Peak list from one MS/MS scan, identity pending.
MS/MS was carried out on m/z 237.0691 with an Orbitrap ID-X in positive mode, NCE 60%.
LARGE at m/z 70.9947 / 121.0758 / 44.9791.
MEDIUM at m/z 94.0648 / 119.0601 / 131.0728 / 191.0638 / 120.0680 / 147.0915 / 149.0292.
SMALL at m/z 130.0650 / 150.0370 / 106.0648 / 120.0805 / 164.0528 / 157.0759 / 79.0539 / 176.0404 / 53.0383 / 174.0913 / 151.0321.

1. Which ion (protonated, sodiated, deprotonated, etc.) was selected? [M+H]+
2. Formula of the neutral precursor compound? C11H12N2O2S
3. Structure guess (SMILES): Cc1ccc(C)n1-c1nc(CC(=O)O)cs1
